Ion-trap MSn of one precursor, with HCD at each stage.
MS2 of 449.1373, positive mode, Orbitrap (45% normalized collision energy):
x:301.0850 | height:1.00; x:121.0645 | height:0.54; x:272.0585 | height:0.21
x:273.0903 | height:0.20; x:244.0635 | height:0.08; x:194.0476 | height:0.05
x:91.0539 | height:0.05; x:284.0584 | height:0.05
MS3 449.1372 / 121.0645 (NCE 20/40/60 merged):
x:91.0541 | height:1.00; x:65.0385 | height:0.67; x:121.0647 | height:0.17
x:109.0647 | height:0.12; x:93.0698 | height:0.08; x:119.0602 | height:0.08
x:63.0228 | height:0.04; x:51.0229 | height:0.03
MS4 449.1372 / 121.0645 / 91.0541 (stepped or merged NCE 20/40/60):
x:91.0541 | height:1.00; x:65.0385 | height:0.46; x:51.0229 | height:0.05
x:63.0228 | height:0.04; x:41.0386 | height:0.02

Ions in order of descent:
C24H22ClN4O3+, minus C16H13ClN4O2 gives C8H9O+, minus CH2O gives C7H7+
- So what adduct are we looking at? [M+H]+
- Formula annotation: C24H21ClN4O3
- Candidate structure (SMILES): COc1ccccc1CC(=O)N1CCc2c(nc3cc(-c4ccccc4Cl)[nH]n3c2=O)C1
